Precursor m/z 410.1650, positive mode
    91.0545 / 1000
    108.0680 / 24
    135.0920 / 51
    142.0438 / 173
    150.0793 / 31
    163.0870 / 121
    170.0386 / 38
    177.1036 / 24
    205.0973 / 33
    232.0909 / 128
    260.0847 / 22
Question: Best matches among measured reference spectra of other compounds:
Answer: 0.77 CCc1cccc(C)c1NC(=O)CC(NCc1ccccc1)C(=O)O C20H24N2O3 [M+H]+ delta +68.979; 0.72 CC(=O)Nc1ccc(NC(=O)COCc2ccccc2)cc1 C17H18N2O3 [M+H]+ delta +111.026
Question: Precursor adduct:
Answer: [M+H]+
Question: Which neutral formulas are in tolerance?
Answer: C16H26F2N3O5P (-0.2 ppm), C21H23N5O2S (+1.2 ppm), C18H25Cl2N7 (+7.0 ppm), C17H24F4N3O2P (+8.5 ppm); 137 CHNOPSFCl formulas within 10 ppm
Question: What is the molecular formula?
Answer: C21H23N5O2S
Question: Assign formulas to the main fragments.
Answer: 232.0909 C12H14N3S+; 142.0438 C5H8N3S+; 91.0545 C7H7+
Question: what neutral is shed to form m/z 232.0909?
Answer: C9H10N2O2
Question: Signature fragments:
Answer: 91.0545 = benzyl/tropylium
Question: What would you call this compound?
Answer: 2-[(4-benzyl-5-methyl-4H-1,2,4-triazol-3-yl)sulfanyl]-N-(4-acetamidophenyl)propanamide
Question: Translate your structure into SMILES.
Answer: n1nc(SC(C)C(=O)Nc2ccc(NC(C)=O)cc2)n(Cc2ccccc2)c1C
Question: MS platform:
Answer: Bruker timsTOF Pro 2
Question: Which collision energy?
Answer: 40 eV
Question: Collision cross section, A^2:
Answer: 204.7
